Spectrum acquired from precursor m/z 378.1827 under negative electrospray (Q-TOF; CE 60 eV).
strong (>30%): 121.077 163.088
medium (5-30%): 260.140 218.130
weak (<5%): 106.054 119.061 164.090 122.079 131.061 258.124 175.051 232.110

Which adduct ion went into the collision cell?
[M-H]-
Give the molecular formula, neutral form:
C22H25N3O3
Give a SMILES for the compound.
CC(=O)N(C)c1cccc(NC(=O)C2CCCN2C(=O)Cc2ccccc2)c1
